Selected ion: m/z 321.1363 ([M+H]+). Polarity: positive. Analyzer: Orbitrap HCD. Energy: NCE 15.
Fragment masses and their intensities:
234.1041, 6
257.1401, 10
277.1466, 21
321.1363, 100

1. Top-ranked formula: C15H17FN4O3
2. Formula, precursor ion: C15H18FN4O3+
3. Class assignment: Organoheterocyclic compounds > Diazanaphthalenes > Naphthyridines
4. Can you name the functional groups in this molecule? carboxylic acid; secondary amine; pyridine; piperazine; aryl fluoride
5. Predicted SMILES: CCn1cc(C(=O)O)c(=O)c2cc(F)c(N3CCNCC3)nc21
6. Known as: enoxacin
